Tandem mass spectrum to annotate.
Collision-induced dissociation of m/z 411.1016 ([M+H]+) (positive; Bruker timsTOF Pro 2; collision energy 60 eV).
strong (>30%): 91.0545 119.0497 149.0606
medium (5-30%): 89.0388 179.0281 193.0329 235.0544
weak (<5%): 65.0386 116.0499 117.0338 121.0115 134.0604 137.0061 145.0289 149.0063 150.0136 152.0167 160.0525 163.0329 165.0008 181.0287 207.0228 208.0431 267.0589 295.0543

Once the [M+H]+ adduct is accounted for, M = 411.1016 - 1.0073 = 410.0943 Da.
Within 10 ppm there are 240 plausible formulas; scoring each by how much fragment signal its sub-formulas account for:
C14H18N8O3S2 0.0 ppm, 100%
C14H15F5N6OS -1.2 ppm, 100%
C22H14N6OS -1.6 ppm, 100%
C21H18N2O5S +1.7 ppm, 100%
Fragment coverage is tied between C21H18N2O5S and C14H18N8O3S2; the assignment is C21H18N2O5S (+1.7 ppm, RDBE 14).
Fragment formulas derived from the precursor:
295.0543 C16H11N2O2S+, loss of C5H8O3
179.0281 C8H7N2OS+, loss of C13H12O4
149.0606 C9H9O2+, loss of C12H10N2O3S
119.0497 C8H7O+, loss of C13H12N2O4S
117.0338 C8H5O+, loss of C13H14N2O4S
91.0545 C7H7+, loss of C14H12N2O5S; benzyl/tropylium
89.0388 C7H5+, loss of C14H14N2O5S
Cleavage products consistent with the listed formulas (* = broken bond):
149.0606 *c1ccccc1CC(=O)OC
91.0545 *Cc1ccccc1*
89.0388 *Cc1ccccc1*
The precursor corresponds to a C21H18N2O5S species with structure COC(=O)Cc1ccccc1C(=O)Nc1nc(-c2ccc3c(c2)OCCO3)cs1.
